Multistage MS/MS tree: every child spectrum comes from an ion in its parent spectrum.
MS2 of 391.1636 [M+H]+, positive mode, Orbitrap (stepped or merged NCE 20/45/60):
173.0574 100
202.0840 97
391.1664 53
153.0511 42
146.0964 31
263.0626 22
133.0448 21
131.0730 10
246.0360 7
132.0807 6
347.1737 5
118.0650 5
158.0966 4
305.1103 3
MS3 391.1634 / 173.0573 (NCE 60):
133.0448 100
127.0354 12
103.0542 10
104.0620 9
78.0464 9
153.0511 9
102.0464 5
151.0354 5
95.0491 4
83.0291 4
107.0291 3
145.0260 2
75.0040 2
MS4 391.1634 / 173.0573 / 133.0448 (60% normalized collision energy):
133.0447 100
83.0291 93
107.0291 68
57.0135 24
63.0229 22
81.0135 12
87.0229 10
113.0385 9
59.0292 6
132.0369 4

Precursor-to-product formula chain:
C21H22F3N2O2+, minus C12H14N2O2 gives C9H8F3+, minus F2H2 gives C9H6F+
Question: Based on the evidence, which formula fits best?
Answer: C21H21F3N2O2
Question: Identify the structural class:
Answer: Organoheterocyclic compounds > Benzoxazines
Question: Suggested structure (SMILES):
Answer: O=C1Nc2ccccc2C2(CCN(CCc3ccc(C(F)(F)F)cc3)CC2)O1
